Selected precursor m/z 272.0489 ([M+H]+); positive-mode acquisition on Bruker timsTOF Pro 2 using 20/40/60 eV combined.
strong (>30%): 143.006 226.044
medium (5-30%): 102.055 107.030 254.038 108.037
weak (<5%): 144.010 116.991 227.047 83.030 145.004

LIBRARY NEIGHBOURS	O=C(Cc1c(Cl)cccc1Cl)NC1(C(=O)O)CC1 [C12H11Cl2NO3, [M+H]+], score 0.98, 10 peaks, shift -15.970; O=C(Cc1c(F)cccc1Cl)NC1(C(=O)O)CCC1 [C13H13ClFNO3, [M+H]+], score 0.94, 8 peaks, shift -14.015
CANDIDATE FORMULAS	C13H6F5N (-1.5 ppm), C12H11ClFNO3 (+1.8 ppm), C14H10NO3P (+6.6 ppm), C10H8ClF2N5 (-7.4 ppm), C7H11F2N3O4S (-8.2 ppm); 31 CHNOPSFCl formulas within 10 ppm
FORMULA	C12H11ClFNO3
FRAGMENTS	254.038 C12H10ClFNO2+, 226.044 C11H10ClFNO+, 143.006 C7H5ClF+, 107.030 C7H4F+, 102.055 C4H8NO2+
RDBE	7
SMILES	O=C(Cc1c(F)cccc1Cl)NC1(C(=O)O)CC1
